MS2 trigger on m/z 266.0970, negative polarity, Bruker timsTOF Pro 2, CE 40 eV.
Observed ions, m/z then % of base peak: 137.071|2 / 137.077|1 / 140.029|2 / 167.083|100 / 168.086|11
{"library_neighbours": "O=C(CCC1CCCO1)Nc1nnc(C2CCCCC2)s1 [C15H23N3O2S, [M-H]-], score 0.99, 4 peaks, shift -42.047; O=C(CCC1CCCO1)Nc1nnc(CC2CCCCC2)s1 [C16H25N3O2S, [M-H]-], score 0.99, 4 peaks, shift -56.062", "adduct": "[M-H]-", "candidate_formulas": "C10H11F2N7 (-0.5 ppm), C12H17N3O2S (+0.5 ppm), C9H18FN3O3S (-3.8 ppm); 21 CHNOPSFCl formulas within 10 ppm", "formula": "C12H17N3O2S", "groups": "amide", "smiles": "O=C(CCC1CCCO1)Nc1nnc(C2CC2)s1"}
